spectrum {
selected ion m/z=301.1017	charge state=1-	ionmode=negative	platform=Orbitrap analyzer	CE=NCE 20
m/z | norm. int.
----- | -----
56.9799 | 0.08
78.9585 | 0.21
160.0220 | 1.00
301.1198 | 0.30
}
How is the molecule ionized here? [M-H]-. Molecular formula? C16H18N2O2S. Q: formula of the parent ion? C16H17N2O2S-. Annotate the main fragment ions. 160.0220 C9H6NS-.
